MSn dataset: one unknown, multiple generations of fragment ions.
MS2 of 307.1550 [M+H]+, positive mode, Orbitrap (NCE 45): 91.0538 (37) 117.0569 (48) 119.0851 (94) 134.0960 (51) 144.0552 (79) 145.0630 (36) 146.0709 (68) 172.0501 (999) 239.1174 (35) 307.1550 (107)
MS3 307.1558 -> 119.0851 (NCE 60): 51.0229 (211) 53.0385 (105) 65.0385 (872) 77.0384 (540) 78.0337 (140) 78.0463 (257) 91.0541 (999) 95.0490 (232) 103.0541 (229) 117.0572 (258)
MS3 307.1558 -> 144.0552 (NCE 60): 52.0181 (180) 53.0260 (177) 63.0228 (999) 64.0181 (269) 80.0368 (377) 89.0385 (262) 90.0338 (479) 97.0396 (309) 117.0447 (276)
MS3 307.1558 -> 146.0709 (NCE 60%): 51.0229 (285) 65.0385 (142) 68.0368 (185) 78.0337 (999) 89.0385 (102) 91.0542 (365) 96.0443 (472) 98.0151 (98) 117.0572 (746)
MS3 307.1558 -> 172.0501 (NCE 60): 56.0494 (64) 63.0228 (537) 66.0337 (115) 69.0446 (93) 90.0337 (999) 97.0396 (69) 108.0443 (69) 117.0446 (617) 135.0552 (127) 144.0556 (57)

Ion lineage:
C18H19N4O+ -(C9H8N4O)-> C9H11+
C18H19N4O+ -(C10H13NO)-> C8H6N3+
C18H19N4O+ -(C10H11NO)-> C8H8N3+
C18H19N4O+ -(C9H13N)-> C9H6N3O+
{"formula": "C18H18N4O", "smiles": "Cc1cc(C)c(NC(=O)c2ccc(-n3cccn3)nc2)c(C)c1"}
